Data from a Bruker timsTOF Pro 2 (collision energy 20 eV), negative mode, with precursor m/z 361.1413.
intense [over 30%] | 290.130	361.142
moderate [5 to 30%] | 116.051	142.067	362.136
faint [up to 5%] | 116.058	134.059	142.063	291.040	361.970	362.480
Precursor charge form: [M-H]-. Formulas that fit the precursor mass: C24H20F2O (+1.0 ppm), C19H18N6O2 (-1.5 ppm), C15H26ClF3O4 (+3.9 ppm), C17H17F3N6 (+5.2 ppm), C14H24FN4O4P (-9.2 ppm); 89 CHNOPSFCl formulas within 10 ppm. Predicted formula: C19H18N6O2. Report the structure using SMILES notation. O=C(N)Nc1cccc(C(=O)N2CC(n3cc(-c4ccccc4)nn3)C2)c1.
